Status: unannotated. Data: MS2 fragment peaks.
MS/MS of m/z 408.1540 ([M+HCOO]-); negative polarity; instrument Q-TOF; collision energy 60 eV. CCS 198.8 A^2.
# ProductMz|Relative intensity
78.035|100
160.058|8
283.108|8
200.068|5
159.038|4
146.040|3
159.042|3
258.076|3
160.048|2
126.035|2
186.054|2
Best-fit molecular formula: C19H20F3N3O
Resolved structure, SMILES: O=C(NC1CCN(Cc2cccc(C(F)(F)F)c2)CC1)c1cccnc1
Identity: N-(1-{[3-(trifluoromethyl)phenyl]methyl}piperidin-4-yl)pyridine-3-carboxamide
